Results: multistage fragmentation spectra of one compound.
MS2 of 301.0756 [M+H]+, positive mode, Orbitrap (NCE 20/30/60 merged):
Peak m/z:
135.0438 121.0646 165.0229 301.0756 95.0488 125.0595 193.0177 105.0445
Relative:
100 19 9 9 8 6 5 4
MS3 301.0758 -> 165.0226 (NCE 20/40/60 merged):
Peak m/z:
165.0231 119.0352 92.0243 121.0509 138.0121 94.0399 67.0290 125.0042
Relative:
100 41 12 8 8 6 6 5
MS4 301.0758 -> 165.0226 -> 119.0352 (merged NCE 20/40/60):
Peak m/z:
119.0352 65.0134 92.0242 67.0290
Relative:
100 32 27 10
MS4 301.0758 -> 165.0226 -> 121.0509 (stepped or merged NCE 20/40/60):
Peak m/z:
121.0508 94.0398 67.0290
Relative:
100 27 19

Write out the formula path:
C14H13N4O2S+ -(C8H8O2)-> C6H5N4S+ -(CH2S)-> C5H3N4+
C14H13N4O2S+ -(C8H8O2)-> C6H5N4S+ -(CS)-> C5H5N4+
FORMULA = C14H12N4O2S
SMILES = COc1ccc(C(=O)CSc2ncnc3nc[nH]c23)cc1
